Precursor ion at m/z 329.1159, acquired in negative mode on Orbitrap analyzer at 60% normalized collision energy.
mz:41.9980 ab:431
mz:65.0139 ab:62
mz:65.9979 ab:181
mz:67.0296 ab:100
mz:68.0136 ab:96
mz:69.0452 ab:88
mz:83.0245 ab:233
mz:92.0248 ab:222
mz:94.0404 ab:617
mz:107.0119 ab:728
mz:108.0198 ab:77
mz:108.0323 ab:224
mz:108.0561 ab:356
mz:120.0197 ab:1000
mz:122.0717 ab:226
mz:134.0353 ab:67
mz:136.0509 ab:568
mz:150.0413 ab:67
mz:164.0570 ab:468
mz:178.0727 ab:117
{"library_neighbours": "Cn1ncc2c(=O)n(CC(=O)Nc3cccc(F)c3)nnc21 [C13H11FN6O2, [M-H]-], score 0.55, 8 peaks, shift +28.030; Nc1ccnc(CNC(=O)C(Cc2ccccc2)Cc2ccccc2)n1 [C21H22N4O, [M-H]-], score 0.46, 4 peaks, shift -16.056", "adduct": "[M-H]-", "formula": "C15H15FN6O2", "fragments": "178.0727 C7H8N5O-, 164.0570 C6H6N5O-, 41.9980 CNO-", "smiles": "CCn1nnc2c(=O)n(CC(=O)NCc3ccc(F)cc3)cnc21"}
